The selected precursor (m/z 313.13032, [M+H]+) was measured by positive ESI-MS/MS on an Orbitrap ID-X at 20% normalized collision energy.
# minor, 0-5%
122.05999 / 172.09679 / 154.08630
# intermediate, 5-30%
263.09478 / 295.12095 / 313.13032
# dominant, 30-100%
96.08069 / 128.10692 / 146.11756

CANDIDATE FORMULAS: C9H16N10OS (+0.4 ppm), C15H24Cl2F2 (+2.3 ppm), C14H21N2O4P (-2.7 ppm), C15H21ClN2O3 (-3.3 ppm), C16H24O2S2 (+4.1 ppm); 19 CHNOPSFCl formulas within 5 ppm
FORMULA: C15H21ClN2O3
PRECURSOR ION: C15H22ClN2O3+
FRAGMENTS: 146.11756 C7H16NO2+, 128.10692 C7H14NO+, 96.08069 C6H10N+
SMILES: COCC1(O)CCN(C(=O)Nc2ccc(Cl)cc2C)CC1
